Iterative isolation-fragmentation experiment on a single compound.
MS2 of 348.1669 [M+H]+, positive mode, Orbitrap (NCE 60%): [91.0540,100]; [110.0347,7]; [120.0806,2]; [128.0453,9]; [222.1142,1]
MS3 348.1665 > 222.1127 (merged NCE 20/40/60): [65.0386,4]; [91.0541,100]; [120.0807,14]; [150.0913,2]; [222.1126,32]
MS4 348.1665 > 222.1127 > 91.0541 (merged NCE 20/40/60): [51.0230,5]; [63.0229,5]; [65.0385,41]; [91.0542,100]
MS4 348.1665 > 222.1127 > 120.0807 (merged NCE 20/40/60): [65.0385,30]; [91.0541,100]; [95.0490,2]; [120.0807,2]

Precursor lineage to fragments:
C16H22N5O4+ -(C4H6N4O)-> C12H16NO3+ -(C5H9NO3)-> C7H7+
C16H22N5O4+ -(C4H6N4O)-> C12H16NO3+ -(C4H6O3)-> C8H10N+
Question: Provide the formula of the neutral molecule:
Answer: C16H21N5O4
Question: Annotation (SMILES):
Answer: NC(=O)c1ncn(C2OC(CNCc3ccccc3)C(O)C2O)c1N
